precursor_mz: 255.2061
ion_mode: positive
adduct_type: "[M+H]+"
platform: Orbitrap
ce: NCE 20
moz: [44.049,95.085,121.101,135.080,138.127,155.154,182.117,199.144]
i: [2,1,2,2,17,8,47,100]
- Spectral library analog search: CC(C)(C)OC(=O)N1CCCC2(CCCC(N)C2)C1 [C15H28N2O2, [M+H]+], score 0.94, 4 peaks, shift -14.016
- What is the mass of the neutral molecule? 254.1994
- Possible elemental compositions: C14H26N2O2 (-2.4 ppm), C7H23FN8O (+3.7 ppm)
- Anyone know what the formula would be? C14H26N2O2
- Top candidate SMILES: CC(C)(C)OC(=O)N1CCC2(CCC(N)C2)CC1
